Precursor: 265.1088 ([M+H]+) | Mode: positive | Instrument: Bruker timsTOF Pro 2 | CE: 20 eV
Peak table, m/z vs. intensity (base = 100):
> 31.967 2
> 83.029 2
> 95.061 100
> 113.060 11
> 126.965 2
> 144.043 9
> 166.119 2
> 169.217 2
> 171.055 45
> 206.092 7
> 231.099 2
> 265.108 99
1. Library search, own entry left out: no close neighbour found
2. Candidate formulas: C12H21FOS2 (-1.0 ppm), C15H12N4O (+1.6 ppm), C15H20S2 (+3.3 ppm), C7H16N6O3S (+4.0 ppm); 21 CHNOPSFCl formulas within 10 ppm
3. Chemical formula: C15H12N4O
4. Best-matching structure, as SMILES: O=C(Nc1ccncc1)c1c[nH]nc1-c1ccccc1
5. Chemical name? 3-phenyl-N-(pyridin-4-yl)-1H-pyrazole-4-carboxamide
